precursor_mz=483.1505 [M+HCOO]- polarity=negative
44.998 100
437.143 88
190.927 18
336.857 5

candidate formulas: C23H23FN4O2S (-0.6 ppm), C17H23ClN8O4 (-1.8 ppm), C24H27N2O2PS (-1.8 ppm), C23H20F2N4O3 (+4.5 ppm); 119 CHNOPSFCl formulas within 5 ppm
formula: C23H23FN4O2S
smiles: CC(NC(=O)c1ccc(Oc2nccnc2N2CCSCC2)cc1)c1ccc(F)cc1
instrument: Orbitrap ID-X
collision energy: 15% (normalized)
